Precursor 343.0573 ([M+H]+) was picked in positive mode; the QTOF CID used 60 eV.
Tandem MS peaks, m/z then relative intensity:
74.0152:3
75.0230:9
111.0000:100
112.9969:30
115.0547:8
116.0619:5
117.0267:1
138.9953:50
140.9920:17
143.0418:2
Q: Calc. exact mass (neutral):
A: 342.0495
Q: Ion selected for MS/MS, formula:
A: C14H11ClF3N4O+
Q: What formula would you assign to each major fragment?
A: 111.0000 C6H4Cl+; 75.0230 C6H3+
Q: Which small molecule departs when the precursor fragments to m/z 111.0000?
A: C8H7F3N4O
Q: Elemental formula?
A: C14H10ClF3N4O
Q: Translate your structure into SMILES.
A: c1(C(C)n2ccc(C(F)(F)F)n2)nnc(-c2cccc(Cl)c2)o1
